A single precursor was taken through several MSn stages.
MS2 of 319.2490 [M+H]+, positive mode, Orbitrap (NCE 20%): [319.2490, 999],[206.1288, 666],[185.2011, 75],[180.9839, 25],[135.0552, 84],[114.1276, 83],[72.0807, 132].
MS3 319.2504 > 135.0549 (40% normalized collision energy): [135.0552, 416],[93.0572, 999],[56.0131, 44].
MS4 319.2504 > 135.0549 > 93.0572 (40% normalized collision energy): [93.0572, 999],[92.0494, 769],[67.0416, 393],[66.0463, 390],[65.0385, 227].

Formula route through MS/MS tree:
C18H31N4O+ -(C11H24N2)-> C7H7N2O+ -(CNO)-> C6H7N+
Question: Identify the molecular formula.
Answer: C18H30N4O
Question: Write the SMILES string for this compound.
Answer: c1ncccc1CNC(=O)NCC(C)(C)N1CC(C)CC(C)C1
